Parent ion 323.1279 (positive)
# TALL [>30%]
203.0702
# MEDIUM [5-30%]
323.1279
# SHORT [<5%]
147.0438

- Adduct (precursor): [M+H]+
- Formula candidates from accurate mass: C10H22ClF3N4S (+0.1 ppm), C20H18O4 (+0.4 ppm), C11H12F2N10 (-2.6 ppm); 28 CHNOPSFCl formulas within 5 ppm
- Give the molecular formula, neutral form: C20H18O4
- Parent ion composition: C20H19O4+
- Can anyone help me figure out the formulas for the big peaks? 203.0702 C12H11O3+
- Identify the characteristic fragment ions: 147.0438 = coumaroyl acylium
- Biosynthetic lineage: Shikimates and Phenylpropanoids > Flavonoids > Chalcones
- Name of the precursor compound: Isobavachromene
- Please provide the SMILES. CC1(C)C=Cc2c(ccc(C(=O)C=Cc3ccc(O)cc3)c2O)O1
- Which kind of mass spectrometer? Orbitrap ID-X
- Collision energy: NCE 30
